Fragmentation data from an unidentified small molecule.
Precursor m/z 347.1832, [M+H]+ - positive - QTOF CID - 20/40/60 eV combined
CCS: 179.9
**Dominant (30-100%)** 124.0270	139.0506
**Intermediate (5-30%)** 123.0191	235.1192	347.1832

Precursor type [M+H]+; M(neutral) = 347.1832 - 1.0073 = 346.1759 Da.
49 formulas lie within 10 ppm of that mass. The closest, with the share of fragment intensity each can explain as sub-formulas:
C16H22N6O3 +1.7 ppm, 100%
C11H23ClN10O +4.2 ppm, 100%
C10H23N10O2P +4.7 ppm, 100%
C15H26N2O7 +5.6 ppm, 97%
Candidate C16H22N6O3 preferred (+1.7 ppm, RDBE 9); candidates such as C11H23ClN10O achieve the same coverage only with more heteroatom kinds.
Taking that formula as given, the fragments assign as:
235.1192 C11H15N4O2+, loss of C5H8N2O
139.0506 C6H7N2O2+, loss of C10H16N4O
123.0191 C5H3N2O2+, loss of C11H20N4O
Proposed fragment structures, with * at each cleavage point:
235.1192 *C(=O)N1CCC(c2cc(O)nc(N(C)C)n2)C1
139.0506 *C(=O)c1cnn(C)c1OC
Structure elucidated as COc1c(C(=O)N2CCC(c3cc(O)nc(N(C)C)n3)C2)cnn1C; its formula is C16H22N6O3.
